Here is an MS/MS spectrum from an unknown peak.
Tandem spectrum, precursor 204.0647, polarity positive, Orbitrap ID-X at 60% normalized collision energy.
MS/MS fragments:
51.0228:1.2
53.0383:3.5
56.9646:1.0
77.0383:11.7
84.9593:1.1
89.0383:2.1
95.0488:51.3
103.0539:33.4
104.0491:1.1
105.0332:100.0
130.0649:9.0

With [M+H]+ as the ion type, we get M = 204.0647 - 1.0073 = 203.0574.
The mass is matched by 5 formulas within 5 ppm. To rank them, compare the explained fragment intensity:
C5H10N5O2P +1.0 ppm, 99%
C11H9NO3 -4.0 ppm, 99%
C6H10ClN5O +0.2 ppm, 78%
Candidate C11H9NO3 preferred (-4.0 ppm, RDBE 8); candidates such as C5H10N5O2P achieve the same coverage only with more heteroatom kinds.
Which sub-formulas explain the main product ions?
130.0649 C9H8N+, loss of C2H2O3
77.0383 C6H5+, loss of C5H5NO3; phenyl
We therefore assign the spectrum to Cc1nc(C(=O)O)c(-c2ccccc2)o1, a compound of formula C11H9NO3.
